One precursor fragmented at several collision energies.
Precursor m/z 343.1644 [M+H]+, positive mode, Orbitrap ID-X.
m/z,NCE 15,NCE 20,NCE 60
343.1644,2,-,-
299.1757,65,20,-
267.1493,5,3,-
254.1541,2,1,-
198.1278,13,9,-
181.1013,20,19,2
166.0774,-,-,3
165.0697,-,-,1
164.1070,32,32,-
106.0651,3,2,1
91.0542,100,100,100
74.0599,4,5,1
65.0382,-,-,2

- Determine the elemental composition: C19H22N2O4
- Tentative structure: COCC(NC(=O)OCc1ccccc1)C(=O)NCc1ccccc1
